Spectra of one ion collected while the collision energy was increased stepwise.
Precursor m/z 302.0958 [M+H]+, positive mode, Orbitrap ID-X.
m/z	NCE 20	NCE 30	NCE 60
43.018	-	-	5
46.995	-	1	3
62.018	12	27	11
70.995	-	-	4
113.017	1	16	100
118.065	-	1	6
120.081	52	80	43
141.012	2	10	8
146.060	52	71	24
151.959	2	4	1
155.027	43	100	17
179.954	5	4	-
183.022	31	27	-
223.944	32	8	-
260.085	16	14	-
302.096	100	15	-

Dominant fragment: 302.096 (C15H16N3O2S+) at low energy, 113.017 (C4H5N2S+) at high energy.
{"fragments": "260.085 C13H14N3OS+; 183.022 C7H7N2O2S+; 155.027 C6H7N2OS+; 146.060 C9H8NO+; 141.012 C5H5N2OS+; 120.081 C8H10N+; 113.017 C4H5N2S+", "formula": "C15H15N3O2S", "smiles": "n1c(CC(=O)N2CCc3ccccc32)csc1NC(C)=O"}
